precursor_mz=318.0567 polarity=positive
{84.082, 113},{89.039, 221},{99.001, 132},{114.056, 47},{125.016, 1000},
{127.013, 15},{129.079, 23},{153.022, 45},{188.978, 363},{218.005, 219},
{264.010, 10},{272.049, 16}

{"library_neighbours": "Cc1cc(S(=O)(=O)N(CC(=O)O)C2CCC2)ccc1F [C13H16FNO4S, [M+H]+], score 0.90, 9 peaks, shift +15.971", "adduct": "[M+H]+", "formula": "C13H16ClNO4S", "fragments": "188.978 C7H6ClO2S+, 125.016 C7H6Cl+, 89.039 C7H5+", "diagnostic_ions": "125.016 = chlorobenzyl", "smiles": "Cc1cc(Cl)ccc1S(=O)(=O)N(CC(=O)O)CC1CC1", "instrument": "Bruker timsTOF Pro 2", "collision_energy": "stepped 20/40/60 eV", "ccs": "165.1"}
